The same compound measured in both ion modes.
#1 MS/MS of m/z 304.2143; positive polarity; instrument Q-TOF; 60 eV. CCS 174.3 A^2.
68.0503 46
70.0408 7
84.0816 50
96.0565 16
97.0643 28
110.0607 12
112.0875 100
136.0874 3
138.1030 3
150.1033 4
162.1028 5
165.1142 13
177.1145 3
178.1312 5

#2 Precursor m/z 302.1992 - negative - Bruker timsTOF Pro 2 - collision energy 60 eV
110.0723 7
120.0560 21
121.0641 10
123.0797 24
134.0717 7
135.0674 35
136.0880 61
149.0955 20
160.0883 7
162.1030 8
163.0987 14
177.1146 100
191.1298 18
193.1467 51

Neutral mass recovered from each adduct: 303.2070 from 304.2143 as [M+H]+, 303.2065 from 302.1992 as [M-H]-.
Question: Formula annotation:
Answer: C16H25N5O
Question: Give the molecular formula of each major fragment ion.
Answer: from the [M-H]- precursor, 193.1467 C10H17N4-, 177.1146 C9H13N4-, 136.0880 C7H10N3-, 135.0674 C6H7N4-, 120.0560 C6H6N3-
Question: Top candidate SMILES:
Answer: Cc1noc(C)c1CN1CCCCC1c1n[nH]c(C(C)C)n1
